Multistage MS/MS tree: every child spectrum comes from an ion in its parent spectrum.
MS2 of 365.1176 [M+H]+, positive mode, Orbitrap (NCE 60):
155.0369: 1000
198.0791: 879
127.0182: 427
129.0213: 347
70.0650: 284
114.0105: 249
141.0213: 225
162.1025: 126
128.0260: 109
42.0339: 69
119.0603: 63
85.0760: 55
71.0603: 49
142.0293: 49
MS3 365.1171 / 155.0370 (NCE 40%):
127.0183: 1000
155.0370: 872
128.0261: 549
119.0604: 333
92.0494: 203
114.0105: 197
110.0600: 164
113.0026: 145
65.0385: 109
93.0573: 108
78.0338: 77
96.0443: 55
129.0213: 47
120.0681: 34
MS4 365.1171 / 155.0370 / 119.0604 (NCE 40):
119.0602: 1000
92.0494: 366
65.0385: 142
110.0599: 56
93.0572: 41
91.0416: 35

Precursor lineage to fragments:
C17H19ClFN4O2+, minus C10H11FN2O2 gives C7H8ClN2+, minus ClH gives C7H7N2+
formula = C17H18ClFN4O2
smiles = COc1ccc(NC(=O)N2CCN(c3ccncc3Cl)CC2)cc1F
